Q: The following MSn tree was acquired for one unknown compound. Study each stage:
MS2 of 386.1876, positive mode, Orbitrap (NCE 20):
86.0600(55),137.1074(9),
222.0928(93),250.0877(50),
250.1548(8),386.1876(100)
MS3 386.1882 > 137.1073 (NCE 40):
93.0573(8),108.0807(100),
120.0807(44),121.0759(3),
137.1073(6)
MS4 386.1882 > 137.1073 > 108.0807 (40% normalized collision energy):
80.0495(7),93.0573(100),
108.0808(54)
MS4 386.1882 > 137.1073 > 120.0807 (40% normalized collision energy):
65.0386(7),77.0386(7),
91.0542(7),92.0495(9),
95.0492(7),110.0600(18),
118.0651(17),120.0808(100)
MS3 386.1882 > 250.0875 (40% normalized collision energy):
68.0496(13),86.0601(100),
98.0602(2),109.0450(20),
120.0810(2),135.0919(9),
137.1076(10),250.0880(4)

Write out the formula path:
C21H25FN3O3+ -(C13H12FNO3)-> C8H13N2+ -(CH3N)-> C7H10N+
C21H25FN3O3+ -(C13H12FNO3)-> C8H13N2+ -(H3N)-> C8H10N+
C21H25FN3O3+ -(C8H12N2)-> C13H13FNO3+
State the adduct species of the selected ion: [M+H]+. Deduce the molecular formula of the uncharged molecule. C21H24FN3O3. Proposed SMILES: c1ccc(F)c(CC(=O)N2CC(O)CC2C(=O)NCc2ccncc2CC)c1.
